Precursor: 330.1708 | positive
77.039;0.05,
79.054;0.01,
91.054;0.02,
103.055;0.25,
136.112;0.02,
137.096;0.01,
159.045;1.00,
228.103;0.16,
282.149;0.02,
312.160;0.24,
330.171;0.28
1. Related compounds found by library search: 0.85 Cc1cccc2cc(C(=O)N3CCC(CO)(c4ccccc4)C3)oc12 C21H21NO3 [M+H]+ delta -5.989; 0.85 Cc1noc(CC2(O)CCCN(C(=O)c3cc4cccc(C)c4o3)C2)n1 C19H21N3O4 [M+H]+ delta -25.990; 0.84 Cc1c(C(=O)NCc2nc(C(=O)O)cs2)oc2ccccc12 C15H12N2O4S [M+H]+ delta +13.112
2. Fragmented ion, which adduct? [M+H]+
3. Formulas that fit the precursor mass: C19H23NO4 (+2.5 ppm), C17H28FNS2 (-3.6 ppm), C11H28ClN5O2S (-5.2 ppm), C20H24FNS (+6.6 ppm), C17H22F3NO2 (+9.9 ppm); 36 CHNOPSFCl formulas within 10 ppm
4. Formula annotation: C19H23NO4
5. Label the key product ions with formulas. 312.160 C19H22NO3+; 159.045 C10H7O2+; 103.055 C8H7+
6. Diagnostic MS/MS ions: 77.039 = phenyl
7. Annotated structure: Cc1ccc2oc(C(=O)N3CCCC3C3COCCC3O)cc2c1
8. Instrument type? Bruker timsTOF Pro 2
9. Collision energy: 20/40/60 eV combined
10. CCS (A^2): 179.5
